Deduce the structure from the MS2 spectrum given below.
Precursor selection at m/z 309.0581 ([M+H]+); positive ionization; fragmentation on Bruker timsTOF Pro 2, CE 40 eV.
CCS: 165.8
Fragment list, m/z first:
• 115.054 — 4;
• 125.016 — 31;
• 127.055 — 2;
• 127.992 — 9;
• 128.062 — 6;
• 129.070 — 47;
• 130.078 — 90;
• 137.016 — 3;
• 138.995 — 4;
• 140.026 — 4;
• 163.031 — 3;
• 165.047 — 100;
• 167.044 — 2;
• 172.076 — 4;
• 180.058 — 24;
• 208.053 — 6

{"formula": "C13H13ClN4OS", "smiles": "O=C(Nc1cnns1)N1CCCC1c1ccccc1Cl", "name": "2-(2-chlorophenyl)-N-(1,2,3-thiadiazol-5-yl)pyrrolidine-1-carboxamide"}
